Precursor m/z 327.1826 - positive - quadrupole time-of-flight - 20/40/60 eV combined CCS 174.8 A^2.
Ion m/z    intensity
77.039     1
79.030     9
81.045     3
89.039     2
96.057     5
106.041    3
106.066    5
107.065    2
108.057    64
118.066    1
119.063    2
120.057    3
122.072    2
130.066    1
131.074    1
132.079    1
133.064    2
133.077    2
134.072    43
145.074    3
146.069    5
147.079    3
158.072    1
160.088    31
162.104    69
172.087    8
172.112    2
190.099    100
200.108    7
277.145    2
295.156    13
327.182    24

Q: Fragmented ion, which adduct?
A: [M+H]+
Q: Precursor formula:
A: C18H23N4O2+
Q: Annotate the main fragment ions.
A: 295.156 C17H19N4O+, 190.099 C10H12N3O+, 172.087 C10H10N3+, 162.104 C9H12N3+, 160.088 C9H10N3+, 134.072 C7H8N3+, 108.057 C5H6N3+, 79.030 C4H3N2+
Q: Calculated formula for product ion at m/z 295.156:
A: C17H19N4O+
Q: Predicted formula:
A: C18H22N4O2
Q: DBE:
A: 10
Q: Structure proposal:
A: C1CN(c2ncccn2)CCC1C(=O)Nc1cccc(COC)c1
Q: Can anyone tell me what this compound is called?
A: N-[3-(methoxymethyl)phenyl]-1-(pyrimidin-2-yl)piperidine-4-carboxamide
